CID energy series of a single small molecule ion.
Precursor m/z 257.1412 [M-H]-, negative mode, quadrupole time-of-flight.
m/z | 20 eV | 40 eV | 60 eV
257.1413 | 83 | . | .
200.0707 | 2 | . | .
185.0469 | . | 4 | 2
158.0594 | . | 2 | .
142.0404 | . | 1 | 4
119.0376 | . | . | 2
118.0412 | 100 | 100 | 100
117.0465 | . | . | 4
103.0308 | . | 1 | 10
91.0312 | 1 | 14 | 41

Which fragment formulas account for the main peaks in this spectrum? 118.0412 C6H4N3-; 91.0312 C5H3N2-. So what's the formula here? C14H18N4O. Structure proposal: CC(C)(C)N1CC(Nc2ccc(C#N)nc2)CC1=O.
